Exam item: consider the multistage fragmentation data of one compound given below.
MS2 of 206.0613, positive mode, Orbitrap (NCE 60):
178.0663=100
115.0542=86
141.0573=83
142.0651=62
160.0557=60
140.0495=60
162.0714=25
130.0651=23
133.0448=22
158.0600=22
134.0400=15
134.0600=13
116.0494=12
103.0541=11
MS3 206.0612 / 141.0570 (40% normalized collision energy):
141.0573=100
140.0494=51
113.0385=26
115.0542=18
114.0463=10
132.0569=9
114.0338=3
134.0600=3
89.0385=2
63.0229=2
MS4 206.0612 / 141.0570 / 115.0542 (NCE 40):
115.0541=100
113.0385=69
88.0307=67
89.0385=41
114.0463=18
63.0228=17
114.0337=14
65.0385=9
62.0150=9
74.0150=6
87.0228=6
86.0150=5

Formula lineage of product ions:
C11H9FNO2+, minus CH2FO2 gives C10H7N+, minus CN gives C9H7+
- Adduct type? [M+H]+
- Which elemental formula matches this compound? C11H8FNO2
- Molecular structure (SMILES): Cc1cc(F)c2ncc(C(=O)O)cc2c1
